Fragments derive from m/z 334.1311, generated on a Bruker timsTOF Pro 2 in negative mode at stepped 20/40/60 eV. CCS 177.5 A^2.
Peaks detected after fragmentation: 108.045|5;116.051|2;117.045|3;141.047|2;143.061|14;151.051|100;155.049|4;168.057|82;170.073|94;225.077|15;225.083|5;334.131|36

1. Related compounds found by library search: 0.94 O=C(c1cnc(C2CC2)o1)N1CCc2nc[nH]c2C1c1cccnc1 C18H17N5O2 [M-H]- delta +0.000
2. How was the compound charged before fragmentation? [M-H]-
3. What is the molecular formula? C18H17N5O2
4. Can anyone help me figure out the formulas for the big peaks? 170.073 C10H8N3-; 168.057 C10H6N3-; 151.051 C7H7N2O2-
5. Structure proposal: O=C(c1ocnc1C1CC1)N1CCc2nc[nH]c2C1c1cccnc1
6. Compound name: 3-[5-(4-cyclopropyl-1,3-oxazole-5-carbonyl)-3H,4H,5H,6H,7H-imidazo[4,5-c]pyridin-4-yl]pyridine
